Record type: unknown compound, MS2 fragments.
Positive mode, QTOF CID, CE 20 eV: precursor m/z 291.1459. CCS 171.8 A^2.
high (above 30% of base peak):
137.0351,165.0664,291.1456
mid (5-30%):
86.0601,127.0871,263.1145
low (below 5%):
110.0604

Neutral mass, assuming [M+H]+: 291.1459 - 1.0073 = 290.1386 Da.
Candidates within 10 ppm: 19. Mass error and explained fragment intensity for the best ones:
C14H18N4O3 +2.5 ppm, 100%
C9H19ClN8O +5.5 ppm, 32%
C8H19N8O2P +6.1 ppm, 85%
Going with C14H18N4O3 here - most fragments fit it, +2.5 ppm off, RDBE 8.
Fragment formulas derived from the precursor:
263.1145 C12H15N4O3+, loss of ethylene (C2H4)
165.0664 C8H9N2O2+, loss of C6H10N2O
137.0351 C6H5N2O2+, loss of C8H14N2O
127.0871 C6H11N2O+, loss of C8H8N2O2
Substructures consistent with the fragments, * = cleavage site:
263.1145 *Oc1ccc(NC(=O)N(C)c2c(C)noc2C)cn1
165.0664 *C(=O)Nc1ccc(OCC)nc1
127.0871 *N(C)c1c(C)noc1C
The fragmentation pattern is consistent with CCOc1ccc(NC(=O)N(C)c2c(C)noc2C)cn1, formula C14H18N4O3.
